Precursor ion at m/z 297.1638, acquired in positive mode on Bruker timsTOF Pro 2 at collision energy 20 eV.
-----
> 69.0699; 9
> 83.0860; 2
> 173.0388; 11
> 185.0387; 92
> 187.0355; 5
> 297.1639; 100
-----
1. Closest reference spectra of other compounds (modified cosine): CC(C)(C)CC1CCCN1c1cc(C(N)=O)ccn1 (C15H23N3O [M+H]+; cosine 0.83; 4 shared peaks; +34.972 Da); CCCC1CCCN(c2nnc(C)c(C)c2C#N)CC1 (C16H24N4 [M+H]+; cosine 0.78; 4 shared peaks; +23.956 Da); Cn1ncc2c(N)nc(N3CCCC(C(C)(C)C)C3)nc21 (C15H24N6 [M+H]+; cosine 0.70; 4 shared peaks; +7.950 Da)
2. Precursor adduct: [M+H]+
3. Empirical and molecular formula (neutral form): C15H24N2O2S
4. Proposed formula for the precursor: C15H25N2O2S+
5. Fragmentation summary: 69.0699 C5H9+
6. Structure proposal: CC(C)C1CN(c2ccc(S(C)(=O)=O)cn2)C1C(C)C
